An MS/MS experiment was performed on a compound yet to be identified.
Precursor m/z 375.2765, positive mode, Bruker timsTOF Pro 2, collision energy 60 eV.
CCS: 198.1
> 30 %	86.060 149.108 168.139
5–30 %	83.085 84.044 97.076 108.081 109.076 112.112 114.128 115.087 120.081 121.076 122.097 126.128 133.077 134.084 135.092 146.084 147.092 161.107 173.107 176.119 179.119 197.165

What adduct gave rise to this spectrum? [M+H]+
Elemental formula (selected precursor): C21H35N4O2+
Identify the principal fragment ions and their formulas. 168.139 C10H18NO+; 149.108 C9H13N2+; 86.060 C4H8NO+
Which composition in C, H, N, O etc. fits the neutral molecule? C21H34N4O2
Index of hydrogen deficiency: 7
What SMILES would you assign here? CN(CCC(=O)N1CCc2c(ncn2C)C12CCOCC2)C1CCCCC1
